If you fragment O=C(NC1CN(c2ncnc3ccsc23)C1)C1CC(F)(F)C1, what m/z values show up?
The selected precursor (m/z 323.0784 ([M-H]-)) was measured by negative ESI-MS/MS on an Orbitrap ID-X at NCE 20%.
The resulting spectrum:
ms2 <- data.frame(mz = c(94.029, 120.045, 140.051, 150.012, 283.065, 303.071, 323.077),
  int = c(4, 4, 4, 18, 8, 100, 12),
  ann = c("C5H4NO-", "C7H6NO-", NA, "C6H4N3S-", "C14H11N4OS-", "C14H12FN4OS-", "C14H13F2N4OS-"))
